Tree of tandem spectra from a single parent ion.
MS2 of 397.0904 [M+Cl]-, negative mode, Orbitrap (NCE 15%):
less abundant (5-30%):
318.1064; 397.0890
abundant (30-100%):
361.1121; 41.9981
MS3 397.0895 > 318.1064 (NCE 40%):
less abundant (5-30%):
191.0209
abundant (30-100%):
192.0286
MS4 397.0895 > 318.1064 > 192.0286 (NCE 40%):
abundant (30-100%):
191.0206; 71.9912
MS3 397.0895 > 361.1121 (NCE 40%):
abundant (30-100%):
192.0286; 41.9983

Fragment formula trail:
C17H19ClFN4O2S- -(CH2ClNO)-> C16H17FN3OS- -(C6H10N2O)-> C10H7FNS-
C17H19ClFN4O2S- -(ClH)-> C17H18FN4O2S-
Molecular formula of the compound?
C17H19FN4O2S
Which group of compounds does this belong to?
Organoheterocyclic compounds > Thiophenes > Thiophene carboxylic acids and derivatives
Structure, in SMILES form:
NC(=O)Nc1cc(-c2cccc(F)c2)sc1C(=O)NC1CCCNC1
